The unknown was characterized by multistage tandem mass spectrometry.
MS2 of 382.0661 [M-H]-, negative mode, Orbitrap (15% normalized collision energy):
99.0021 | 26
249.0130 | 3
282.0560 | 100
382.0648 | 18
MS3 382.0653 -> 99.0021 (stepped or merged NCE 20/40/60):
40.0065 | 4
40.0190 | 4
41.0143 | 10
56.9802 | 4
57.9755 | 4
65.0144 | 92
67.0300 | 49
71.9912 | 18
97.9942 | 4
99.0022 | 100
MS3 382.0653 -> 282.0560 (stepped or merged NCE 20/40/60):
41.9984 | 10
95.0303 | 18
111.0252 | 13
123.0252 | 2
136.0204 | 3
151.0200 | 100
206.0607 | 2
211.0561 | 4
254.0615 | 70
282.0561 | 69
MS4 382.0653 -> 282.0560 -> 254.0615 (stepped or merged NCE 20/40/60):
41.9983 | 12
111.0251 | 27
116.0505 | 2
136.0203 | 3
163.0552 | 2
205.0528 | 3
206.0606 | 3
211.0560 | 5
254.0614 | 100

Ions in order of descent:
C19H13FN3O3S- -(C16H10FNO3)-> C3H3N2S-
Q: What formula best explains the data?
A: C19H14FN3O3S
Q: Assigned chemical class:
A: Isoindolines
Q: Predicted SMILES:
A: O=C(Nc1nccs1)C(c1cc(F)ccc1O)N1Cc2ccccc2C1=O
